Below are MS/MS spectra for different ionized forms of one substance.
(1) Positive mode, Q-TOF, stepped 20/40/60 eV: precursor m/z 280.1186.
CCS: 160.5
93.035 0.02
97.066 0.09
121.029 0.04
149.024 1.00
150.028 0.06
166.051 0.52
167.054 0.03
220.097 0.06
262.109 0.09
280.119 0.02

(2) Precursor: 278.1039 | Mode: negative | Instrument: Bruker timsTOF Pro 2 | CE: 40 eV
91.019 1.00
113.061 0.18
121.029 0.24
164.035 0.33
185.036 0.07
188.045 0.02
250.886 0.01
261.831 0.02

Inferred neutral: 279.1113 from 280.1186 as [M+H]+; 279.1112 from 278.1039 as [M-H]-
1. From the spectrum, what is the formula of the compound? C14H17NO5
2. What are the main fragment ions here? from the [M+H]+ precursor, 262.109 C14H16NO4+, 220.097 C12H14NO3+, 166.051 C8H8NO3+, 149.024 C8H5O3+, 97.066 C6H9O+
3. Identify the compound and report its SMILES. CCC(C)(CC(=O)O)NC(=O)c1cccc2c1OCO2
